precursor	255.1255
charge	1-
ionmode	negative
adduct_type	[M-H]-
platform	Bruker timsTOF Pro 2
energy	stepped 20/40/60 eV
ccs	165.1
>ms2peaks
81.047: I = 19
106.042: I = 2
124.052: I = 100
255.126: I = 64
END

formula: C14H16N4O
precursor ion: C14H15N4O-
fragments: 124.052 C5H6N3O-, 81.047 C4H5N2-
smiles: Cc1[nH]cnc1C(=O)NC1Cc2ccccc2C1N
